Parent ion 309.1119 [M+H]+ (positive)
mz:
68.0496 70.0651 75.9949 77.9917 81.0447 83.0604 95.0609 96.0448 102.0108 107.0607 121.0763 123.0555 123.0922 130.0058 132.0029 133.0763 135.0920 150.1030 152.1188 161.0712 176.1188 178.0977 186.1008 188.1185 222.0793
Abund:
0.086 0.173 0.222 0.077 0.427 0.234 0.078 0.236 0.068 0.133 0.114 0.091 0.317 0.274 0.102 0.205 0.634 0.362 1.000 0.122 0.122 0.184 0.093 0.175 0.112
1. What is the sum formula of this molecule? C14H17ClN4O2
2. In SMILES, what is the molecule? Cc1noc(Cl)c1CC(=O)N1CCCC(c2ccn[nH]2)C1
3. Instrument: Bruker timsTOF Pro 2
4. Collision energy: 40 eV
5. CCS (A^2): 164.2
